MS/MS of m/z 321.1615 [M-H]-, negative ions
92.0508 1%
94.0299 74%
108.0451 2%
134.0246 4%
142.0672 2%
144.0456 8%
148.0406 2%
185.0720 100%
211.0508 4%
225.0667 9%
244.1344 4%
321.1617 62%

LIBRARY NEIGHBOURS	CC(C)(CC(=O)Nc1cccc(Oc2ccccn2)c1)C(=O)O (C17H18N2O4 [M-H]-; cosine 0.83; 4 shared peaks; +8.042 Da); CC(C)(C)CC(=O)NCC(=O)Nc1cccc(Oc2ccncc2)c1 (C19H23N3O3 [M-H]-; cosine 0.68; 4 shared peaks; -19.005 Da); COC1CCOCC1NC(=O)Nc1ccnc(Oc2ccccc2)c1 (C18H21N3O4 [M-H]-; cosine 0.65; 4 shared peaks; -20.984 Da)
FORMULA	C20H22N2O2
SMILES	O=C(CC1CCCC2CC12)Nc1cccc(Oc2ccncc2)c1
NAME	2-{bicyclo[4.1.0]heptan-2-yl}-N-[3-(pyridin-4-yloxy)phenyl]acetamide
INSTRUMENT	Bruker timsTOF Pro 2
COLLISION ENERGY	40 eV
CCS	189.4
